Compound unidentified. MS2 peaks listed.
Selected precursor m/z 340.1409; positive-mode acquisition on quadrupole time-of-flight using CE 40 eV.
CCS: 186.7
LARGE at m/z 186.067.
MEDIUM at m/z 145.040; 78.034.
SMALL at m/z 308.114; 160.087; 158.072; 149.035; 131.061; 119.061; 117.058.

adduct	[M+H]+
precursor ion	C17H18N5O3+
formula	C17H17N5O3
groups	ester; amide; methoxy; pyridine; pyrazole
smiles	COC(=O)c1cc(NC(=O)c2cnn(-c3ccccn3)c2C)cn1C
